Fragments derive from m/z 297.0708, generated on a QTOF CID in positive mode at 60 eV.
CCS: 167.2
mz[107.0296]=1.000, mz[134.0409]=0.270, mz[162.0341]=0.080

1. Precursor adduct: [M+H]+
2. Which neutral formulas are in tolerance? C13H13FN2O3S (+1.5 ppm), C10H12ClF3N4O (-5.6 ppm), C15H14ClFO3 (+6.7 ppm), C21H12S (-8.3 ppm), C7H13ClF4N4O2 (-9.4 ppm); 60 CHNOPSFCl formulas within 10 ppm
3. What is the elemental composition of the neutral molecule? C13H13FN2O3S
4. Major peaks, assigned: 134.0409 C8H5FN+
5. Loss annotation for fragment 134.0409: C5H9NO3S
6. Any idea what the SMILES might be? CS(=O)(=O)C1CN(C(=O)c2cc3c(F)cccc3[nH]2)C1
